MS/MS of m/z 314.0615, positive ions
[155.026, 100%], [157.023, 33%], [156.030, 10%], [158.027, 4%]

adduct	[M+H]+
neutral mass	313.0539
candidate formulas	C14H16ClNO3S (+0.9 ppm), C7H13ClFN7O2S (+5.8 ppm), C16H4FN7 (+9.6 ppm); 70 CHNOPSFCl formulas within 10 ppm
formula	C14H16ClNO3S
smiles	COc1ccc(CS(=O)Cc2nc(C)c(C)o2)c(Cl)c1
name	2-{[(2-chloro-4-methoxyphenyl)methanesulfinyl]methyl}-4,5-dimethyl-1,3-oxazole
instrument	Bruker timsTOF Pro 2
collision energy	20 eV
ccs	166.0
